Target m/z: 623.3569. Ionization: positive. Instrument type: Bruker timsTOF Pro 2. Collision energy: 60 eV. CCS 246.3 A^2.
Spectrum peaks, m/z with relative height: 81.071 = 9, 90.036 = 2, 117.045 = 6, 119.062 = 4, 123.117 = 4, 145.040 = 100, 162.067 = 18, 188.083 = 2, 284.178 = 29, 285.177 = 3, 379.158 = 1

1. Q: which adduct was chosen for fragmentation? [2M+H]+
2. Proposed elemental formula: C17H21N5O
3. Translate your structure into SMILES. CC1CC2CCCCC2N1C(=O)c1cccc(-n2cnnn2)c1
